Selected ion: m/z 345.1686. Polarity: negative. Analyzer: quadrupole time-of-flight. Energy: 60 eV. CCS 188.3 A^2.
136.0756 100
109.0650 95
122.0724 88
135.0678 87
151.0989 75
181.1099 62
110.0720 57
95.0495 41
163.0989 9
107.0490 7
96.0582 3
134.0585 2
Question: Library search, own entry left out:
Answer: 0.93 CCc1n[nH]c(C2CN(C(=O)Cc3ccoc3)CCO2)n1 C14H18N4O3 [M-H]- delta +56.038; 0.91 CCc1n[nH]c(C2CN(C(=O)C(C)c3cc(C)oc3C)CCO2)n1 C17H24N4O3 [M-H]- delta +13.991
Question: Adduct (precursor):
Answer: [M-H]-
Question: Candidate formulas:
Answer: C16H27F5S (+1.5 ppm), C16H22N6O3 (+1.6 ppm), C11H23ClN10O (+4.0 ppm); 49 CHNOPSFCl formulas within 10 ppm
Question: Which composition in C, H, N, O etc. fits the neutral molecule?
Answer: C16H22N6O3
Question: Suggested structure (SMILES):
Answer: CCc1n[nH]c(C2CN(C(=O)CCc3nc(C4CC4)no3)CCO2)n1
